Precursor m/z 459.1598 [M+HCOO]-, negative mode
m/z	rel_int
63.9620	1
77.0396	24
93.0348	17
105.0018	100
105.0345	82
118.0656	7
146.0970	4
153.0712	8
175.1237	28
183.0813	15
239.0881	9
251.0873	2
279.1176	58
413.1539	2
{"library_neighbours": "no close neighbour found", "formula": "C22H26N2O4S", "fragments": "279.1176 C14H19N2O2S-; 105.0345 C7H5O-; 105.0018 C3H5O2S-; 93.0348 C6H5O-; 77.0396 C6H5-", "groups": "amide; sulfonamide; benzene ring; piperidine", "smiles": "O=C(NC1CCN(S(=O)(=O)C2CC2)CC1)C(Oc1ccccc1)c1ccccc1", "instrument": "Bruker timsTOF Pro 2", "collision_energy": "40 eV", "ccs": "207.3"}
